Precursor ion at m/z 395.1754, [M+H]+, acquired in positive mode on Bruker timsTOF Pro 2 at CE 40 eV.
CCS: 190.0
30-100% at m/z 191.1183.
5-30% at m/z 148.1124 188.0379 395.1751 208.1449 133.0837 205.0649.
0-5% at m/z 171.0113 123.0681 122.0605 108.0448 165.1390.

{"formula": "C18H26N4O4S", "fragments": "191.1183 C11H15N2O+, 188.0379 C7H10NO3S+, 148.1124 C10H14N+", "groups": "amide; sulfone; urea; pyridine", "smiles": "CC(C)(C)c1ccncc1CNC(=O)N1CC2(C1)C(C(N)=O)CCS2(=O)=O"}
